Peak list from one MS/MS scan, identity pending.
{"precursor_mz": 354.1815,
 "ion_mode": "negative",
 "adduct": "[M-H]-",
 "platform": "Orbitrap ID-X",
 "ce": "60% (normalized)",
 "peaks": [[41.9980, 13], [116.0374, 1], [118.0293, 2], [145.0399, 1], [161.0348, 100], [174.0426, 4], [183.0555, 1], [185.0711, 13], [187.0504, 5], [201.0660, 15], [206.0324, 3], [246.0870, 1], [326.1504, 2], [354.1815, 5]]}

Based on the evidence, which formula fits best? C20H25N3O3. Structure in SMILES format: O=C(CCCn1c(=O)[nH]c2ccccc2c1=O)NCCC1=CCCCC1.
